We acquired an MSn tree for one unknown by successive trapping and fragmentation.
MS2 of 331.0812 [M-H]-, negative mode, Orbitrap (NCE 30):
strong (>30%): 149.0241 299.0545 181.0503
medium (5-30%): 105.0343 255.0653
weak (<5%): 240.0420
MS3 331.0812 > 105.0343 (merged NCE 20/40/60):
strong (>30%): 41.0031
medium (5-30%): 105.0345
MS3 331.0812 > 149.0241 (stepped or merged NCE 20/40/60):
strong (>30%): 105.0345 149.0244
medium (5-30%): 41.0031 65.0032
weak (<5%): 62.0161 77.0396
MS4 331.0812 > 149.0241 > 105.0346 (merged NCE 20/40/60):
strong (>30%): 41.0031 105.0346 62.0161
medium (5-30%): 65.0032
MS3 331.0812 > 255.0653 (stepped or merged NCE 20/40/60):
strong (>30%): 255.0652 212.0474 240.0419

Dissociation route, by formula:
C17H15O7- -(C10H10O6)-> C7H5O-
C17H15O7- -(C9H10O4)-> C8H5O3- -(CO2)-> C7H5O-
C17H15O7- -(C2H4O3)-> C15H11O4-
Question: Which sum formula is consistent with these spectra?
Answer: C17H16O7
Question: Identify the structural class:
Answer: Benzene and substituted derivatives / Benzophenones
Question: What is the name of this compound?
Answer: Sulochrin
Question: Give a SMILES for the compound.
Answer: COC(=O)c1cc(O)cc(OC)c1C(=O)c1c(O)cc(C)cc1O
Question: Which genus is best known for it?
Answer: Aspergillus
